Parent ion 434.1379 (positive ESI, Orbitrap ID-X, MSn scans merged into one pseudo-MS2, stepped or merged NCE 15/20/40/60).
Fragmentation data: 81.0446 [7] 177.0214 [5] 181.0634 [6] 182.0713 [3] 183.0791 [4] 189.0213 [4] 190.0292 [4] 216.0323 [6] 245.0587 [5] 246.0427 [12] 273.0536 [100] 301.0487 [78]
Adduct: [M+H]+
Formula: C23H20ClN5O2
Smiles: Cc1nn(CC(=O)N2CCCc3ccccc32)c(=O)c2c1cnn2-c1cccc(Cl)c1
